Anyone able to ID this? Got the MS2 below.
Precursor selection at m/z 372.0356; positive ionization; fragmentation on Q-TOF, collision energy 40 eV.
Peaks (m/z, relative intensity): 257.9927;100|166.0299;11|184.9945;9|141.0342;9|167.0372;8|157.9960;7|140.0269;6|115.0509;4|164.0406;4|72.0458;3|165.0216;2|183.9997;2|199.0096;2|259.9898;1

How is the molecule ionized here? [M+H]+
Which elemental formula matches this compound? C13H14ClN5O2S2
Tentative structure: Cc1ccc(Nc2nnc(SCCC(=O)NC(N)=O)s2)cc1Cl
